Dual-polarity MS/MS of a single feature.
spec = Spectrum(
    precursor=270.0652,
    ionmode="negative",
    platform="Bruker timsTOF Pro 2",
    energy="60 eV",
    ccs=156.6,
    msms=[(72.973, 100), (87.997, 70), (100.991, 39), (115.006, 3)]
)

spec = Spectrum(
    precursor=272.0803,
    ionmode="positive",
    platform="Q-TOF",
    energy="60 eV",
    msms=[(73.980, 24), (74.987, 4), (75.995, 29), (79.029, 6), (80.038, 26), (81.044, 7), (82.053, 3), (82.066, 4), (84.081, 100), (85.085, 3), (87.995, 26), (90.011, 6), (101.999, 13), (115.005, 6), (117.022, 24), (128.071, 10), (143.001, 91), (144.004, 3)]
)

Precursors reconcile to 271.0725 from 270.0652 as [M-H]-; 271.0730 from 272.0803 as [M+H]+.
- Determine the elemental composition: C11H14ClN3O3
- Fragment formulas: from the [M-H]- precursor, 100.991 C3H2ClN2-
- Proper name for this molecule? 1-(4-chloro-1-methyl-1H-pyrazole-5-carbonyl)piperidine-2-carboxylic acid
- Proposed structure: Cn1ncc(Cl)c1C(=O)N1CCCCC1C(=O)O
